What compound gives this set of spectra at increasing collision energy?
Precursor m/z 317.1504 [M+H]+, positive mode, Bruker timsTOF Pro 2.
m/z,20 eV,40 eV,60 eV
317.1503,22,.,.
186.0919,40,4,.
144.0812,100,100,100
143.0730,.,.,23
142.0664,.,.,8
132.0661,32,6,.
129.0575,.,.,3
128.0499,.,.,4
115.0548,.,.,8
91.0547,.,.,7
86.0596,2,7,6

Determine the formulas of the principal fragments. 186.0919 C12H12NO+; 144.0812 C10H10N+; 143.0730 C10H9N+; 132.0661 C5H10NO3+. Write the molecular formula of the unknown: C17H20N2O4. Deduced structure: [nH]1cc(CCC(=O)N2CCOC(C(=O)O)C2)c2cc(C)ccc12. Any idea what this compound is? 4-[3-(5-methyl-1H-indol-3-yl)propanoyl]morpholine-2-carboxylic acid.
